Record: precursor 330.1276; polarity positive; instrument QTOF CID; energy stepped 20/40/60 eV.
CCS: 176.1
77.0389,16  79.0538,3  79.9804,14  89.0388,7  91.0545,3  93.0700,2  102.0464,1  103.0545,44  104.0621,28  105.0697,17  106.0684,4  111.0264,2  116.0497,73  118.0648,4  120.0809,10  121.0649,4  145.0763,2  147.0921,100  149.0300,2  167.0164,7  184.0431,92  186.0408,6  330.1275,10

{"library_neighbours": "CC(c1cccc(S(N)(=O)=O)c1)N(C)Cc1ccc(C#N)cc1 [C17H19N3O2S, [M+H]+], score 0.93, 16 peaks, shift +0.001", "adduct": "[M+H]+", "formula": "C17H19N3O2S", "diagnostic_ions": "77.0389 = phenyl", "smiles": "CC(c1cccc(S(N)(=O)=O)c1)N(C)Cc1ccccc1C#N"}
